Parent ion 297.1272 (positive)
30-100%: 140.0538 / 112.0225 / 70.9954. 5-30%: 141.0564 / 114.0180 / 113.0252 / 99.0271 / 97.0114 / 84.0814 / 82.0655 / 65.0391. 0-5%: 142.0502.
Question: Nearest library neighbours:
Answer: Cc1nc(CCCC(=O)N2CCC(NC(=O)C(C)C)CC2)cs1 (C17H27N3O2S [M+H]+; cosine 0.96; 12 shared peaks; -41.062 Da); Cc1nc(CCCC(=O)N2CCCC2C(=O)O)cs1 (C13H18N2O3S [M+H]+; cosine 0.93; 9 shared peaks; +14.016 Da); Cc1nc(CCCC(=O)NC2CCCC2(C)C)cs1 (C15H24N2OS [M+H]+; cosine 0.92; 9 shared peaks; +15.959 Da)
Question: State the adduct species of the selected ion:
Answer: [M+H]+
Question: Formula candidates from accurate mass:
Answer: C14H20N2O3S (+1.6 ppm), C12H22F2N2S2 (+2.3 ppm), C15H13FN6 (+4.6 ppm), C11H19ClF2N4O (-5.5 ppm), C11H24N2O3S2 (-9.8 ppm); 34 CHNOPSFCl formulas within 10 ppm
Question: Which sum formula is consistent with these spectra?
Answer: C14H20N2O3S
Question: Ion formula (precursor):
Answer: C14H21N2O3S+
Question: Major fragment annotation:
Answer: 142.0502 C6H8NO3+, 140.0538 C7H10NS+, 114.0180 C4H4NO3+, 112.0225 C5H6NS+, 97.0114 C5H5S+, 84.0814 C5H10N+, 82.0655 C5H8N+, 65.0391 C5H5+
Question: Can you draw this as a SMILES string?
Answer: Cc1nc(CCCC(=O)N2CCCC(C(=O)O)C2)cs1
Question: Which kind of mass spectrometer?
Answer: Bruker timsTOF Pro 2
Question: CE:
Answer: 60 eV
Question: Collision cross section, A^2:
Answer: 165.1
